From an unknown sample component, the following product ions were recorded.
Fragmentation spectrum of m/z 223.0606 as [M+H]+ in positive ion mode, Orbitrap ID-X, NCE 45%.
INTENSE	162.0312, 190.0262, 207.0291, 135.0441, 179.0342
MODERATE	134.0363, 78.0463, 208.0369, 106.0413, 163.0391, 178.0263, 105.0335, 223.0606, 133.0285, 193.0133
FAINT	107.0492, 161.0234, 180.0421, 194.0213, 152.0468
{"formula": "C11H10O5", "smiles": "COc1cc2ccc(=O)oc2c(OC)c1O", "name": "Isofraxidin", "reported_from": "Eleutherococcus senticosus, Artemisia minor, Artemisia annua, Toona ciliata, among others"}
